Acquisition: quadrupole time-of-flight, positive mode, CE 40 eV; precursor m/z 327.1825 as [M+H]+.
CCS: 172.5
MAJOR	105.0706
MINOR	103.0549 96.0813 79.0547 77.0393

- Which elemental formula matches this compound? C18H22N4O2
- Exercise: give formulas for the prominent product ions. 105.0706 C8H9+; 79.0547 C6H7+; 77.0393 C6H5+
- What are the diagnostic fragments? 77.0393 = phenyl
- Can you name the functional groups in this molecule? amide, secondary amine, benzene ring, pyrrolidine
- Structure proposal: Cc1ccccc1CNC(=O)Cc1noc(C23CCC2CNC3)n1
- Compound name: rac-2-{5-[(1R,5R)-3-azabicyclo[3.2.0]heptan-1-yl]-1,2,4-oxadiazol-3-yl}-N-[(2-methylphenyl)methyl]acetamide
